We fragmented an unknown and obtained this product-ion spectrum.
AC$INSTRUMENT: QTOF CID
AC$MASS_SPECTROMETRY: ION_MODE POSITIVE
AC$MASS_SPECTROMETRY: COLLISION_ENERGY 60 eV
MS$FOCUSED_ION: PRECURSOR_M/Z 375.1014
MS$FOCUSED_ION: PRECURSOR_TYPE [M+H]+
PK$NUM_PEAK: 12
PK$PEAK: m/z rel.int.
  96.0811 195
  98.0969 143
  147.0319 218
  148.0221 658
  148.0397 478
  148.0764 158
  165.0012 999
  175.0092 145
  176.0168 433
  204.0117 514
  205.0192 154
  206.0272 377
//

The [M+H]+ assignment implies a neutral mass of 375.1014 - 1.0073 = 374.0941 Da.
148 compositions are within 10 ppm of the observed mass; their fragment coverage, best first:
C11H18N8O3S2 -0.5 ppm, 100%
C18H18N2O5S +1.3 ppm, 100%
C15H19FN2O6S -1.8 ppm, 100%
C16H20F2N2O2S2 +1.9 ppm, 100%
C12H17F3N2O8 +1.1 ppm, 81%
Explained-intensity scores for C18H18N2O5S and C11H18N8O3S2 are indistinguishable; the molecular formula is C18H18N2O5S (+1.3 ppm, RDBE 11).
Interpreting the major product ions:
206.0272 C10H8NO2S+, loss of C8H11NO3
205.0192 C10H7NO2S+, loss of C8H12NO3
204.0117 C10H6NO2S+, loss of C8H13NO3
176.0168 C9H6NOS+, loss of C9H13NO4
175.0092 C9H5NOS+, loss of C9H14NO4
148.0221 C8H6NS+, loss of C10H13NO5
98.0969 C6H12N+, loss of C12H7NO5S
96.0811 C6H10N+, loss of C12H9NO5S
Substructure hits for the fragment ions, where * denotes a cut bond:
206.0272 *c1cnc(-c2ccc3c(c2)OCO3)s1
205.0192 *c1cnc(-c2ccc3c(c2)OCO3)s1
204.0117 *c1cnc(-c2ccc3c(c2)OCO3)s1
98.0969 *N1CCC(*)(C)CC1
Record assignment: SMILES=CC1(C(=O)O)CCN(C(=O)c2cnc(-c3ccc4c(c3)OCO4)s2)CC1; formula=C18H18N2O5S
